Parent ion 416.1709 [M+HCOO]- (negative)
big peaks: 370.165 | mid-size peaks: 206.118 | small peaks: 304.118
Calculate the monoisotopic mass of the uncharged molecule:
371.1733
Formulas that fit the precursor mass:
C13H29N3O7S (+0.2 ppm), C15H26N5O4P (+1.2 ppm), C21H25NO5 (-1.6 ppm), C11H27Cl2N9O (+3.1 ppm), C15H31Cl2N3O3 (-4.2 ppm); 29 CHNOPSFCl formulas within 5 ppm
Anyone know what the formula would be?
C21H25NO5
Formula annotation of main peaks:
370.165 C21H24NO5-
SMILES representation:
CCCCCOC(=O)c1ccc(NC(=O)C2C3CC4OC(=O)C2C4C3)cc1
MS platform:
Orbitrap ID-X
Energy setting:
NCE 20
